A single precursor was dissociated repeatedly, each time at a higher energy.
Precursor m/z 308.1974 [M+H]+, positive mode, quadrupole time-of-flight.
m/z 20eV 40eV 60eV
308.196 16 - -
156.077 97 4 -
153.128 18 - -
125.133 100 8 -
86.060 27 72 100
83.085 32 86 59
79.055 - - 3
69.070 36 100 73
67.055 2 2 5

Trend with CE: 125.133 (C9H17+) dominant early, 86.060 (C4H8NO+) dominant late.
Determine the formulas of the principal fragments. 156.077 C6H10N3O2+; 153.128 C10H17O+; 125.133 C9H17+; 86.060 C4H8NO+; 83.085 C6H11+; 69.070 C5H9+
Which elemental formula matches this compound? C16H25N3O3
Candidate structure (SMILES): CCC(CC1CCCC1)C(=O)N1CCOCC1c1ncon1
